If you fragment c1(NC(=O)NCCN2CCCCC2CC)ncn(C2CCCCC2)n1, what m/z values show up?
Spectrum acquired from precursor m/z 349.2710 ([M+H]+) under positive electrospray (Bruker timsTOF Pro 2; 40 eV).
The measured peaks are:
small | 99.056 [C4H7N2O+] / 114.129 [C7H16N+] / 349.272 [C18H33N6O+]
medium | 85.052 [C2H5N4+] / 157.171 [C9H21N2+] / 167.130 [C8H15N4+] / 183.150 [C10H19N2O+] / 193.109 [C9H13N4O+]
large | 111.031 [C3H3N4O+] / 140.144 [C9H18N+] / 154.073 [C5H8N5O+] / 236.151 [C11H18N5O+]
CCS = 194.8
